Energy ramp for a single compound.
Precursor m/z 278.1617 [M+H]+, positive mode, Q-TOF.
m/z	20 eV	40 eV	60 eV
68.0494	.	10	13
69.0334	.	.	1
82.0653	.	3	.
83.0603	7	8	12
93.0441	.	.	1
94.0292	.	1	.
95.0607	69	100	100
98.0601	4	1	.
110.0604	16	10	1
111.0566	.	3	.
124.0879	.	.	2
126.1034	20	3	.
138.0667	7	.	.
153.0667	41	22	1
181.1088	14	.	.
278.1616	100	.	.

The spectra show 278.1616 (C13H20N5O2+) as the strongest signal at low energy, with 95.0607 (C5H7N2+) taking its place at high energy.
{"fragments": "181.1088 C8H13N4O+, 153.0667 C7H9N2O2+, 126.1034 C6H12N3+, 110.0604 C6H8NO+, 95.0607 C5H7N2+, 83.0603 C4H7N2+, 68.0494 C4H6N+", "formula": "C13H19N5O2", "smiles": "Cc1noc(C)c1CNC(=O)N(C)Cc1cnn(C)c1"}
